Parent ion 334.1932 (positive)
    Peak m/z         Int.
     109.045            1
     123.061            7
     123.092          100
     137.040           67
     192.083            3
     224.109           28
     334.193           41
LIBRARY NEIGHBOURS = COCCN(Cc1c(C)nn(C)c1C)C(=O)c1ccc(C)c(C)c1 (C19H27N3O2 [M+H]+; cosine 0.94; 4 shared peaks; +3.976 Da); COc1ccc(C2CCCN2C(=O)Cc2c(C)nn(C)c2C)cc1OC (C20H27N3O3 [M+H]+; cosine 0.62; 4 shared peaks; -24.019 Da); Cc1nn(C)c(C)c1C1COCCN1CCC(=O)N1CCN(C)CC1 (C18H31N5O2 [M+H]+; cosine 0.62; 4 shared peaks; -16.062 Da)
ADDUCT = [M+H]+
CANDIDATE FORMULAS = C11H24FN9S (-0.1 ppm), C18H24FN3O2 (+2.0 ppm), C15H28ClF4N (+3.9 ppm), C10H23N9O4 (-4.1 ppm), C13H22F3N7 (-8.9 ppm); 26 CHNOPSFCl formulas within 10 ppm
FORMULA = C18H24FN3O2
FRAGMENTS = 224.109 C12H15FNO2+, 137.040 C8H6FO+
SMILES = COCCN(Cc1c(C)nn(C)c1C)C(=O)c1ccc(C)c(F)c1
INSTRUMENT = Bruker timsTOF Pro 2
COLLISION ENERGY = 20 eV
CCS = 183.6
